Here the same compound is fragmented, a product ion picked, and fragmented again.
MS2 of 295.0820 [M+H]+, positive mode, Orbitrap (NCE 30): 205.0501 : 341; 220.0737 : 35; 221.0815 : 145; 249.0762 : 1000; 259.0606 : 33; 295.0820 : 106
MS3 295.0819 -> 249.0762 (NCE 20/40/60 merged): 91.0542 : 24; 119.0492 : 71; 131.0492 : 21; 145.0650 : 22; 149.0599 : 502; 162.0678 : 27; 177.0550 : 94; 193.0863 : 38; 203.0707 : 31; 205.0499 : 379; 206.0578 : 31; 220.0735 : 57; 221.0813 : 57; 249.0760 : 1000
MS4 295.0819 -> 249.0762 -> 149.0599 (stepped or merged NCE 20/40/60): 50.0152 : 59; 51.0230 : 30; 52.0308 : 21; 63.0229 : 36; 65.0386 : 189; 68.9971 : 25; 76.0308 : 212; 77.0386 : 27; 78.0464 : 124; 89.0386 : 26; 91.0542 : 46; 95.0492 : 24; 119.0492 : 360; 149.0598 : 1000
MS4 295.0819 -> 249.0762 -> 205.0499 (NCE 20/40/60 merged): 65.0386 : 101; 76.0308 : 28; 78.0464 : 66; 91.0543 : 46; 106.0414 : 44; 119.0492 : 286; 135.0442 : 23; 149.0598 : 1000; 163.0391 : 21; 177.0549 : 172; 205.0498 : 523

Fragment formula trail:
C14H15O7+ -(CH2O2)-> C13H13O5+ -(C4H4O3)-> C9H9O2+
C14H15O7+ -(CH2O2)-> C13H13O5+ -(C2H4O)-> C11H9O4+
Give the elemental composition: C14H14O7. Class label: Phenylpropanoids and polyketides > Isocoumarins and derivatives. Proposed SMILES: COc1cc(OC)c2c(=O)oc(CC(O)C(=O)O)cc2c1.
